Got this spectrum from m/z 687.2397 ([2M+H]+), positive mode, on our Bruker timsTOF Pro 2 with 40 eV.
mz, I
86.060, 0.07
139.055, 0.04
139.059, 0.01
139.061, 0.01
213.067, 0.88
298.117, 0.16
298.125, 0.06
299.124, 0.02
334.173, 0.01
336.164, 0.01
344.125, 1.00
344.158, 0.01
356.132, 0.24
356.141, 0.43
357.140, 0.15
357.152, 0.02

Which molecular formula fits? C17H17N3O5
Major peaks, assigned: 344.125 C17H18N3O5+; 213.067 C12H9N2O2+; 86.060 C4H8NO+
Compound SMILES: O=C(O)C1CN(C(=O)c2ccc(-c3nc(C4CC4)no3)cc2)CCO1
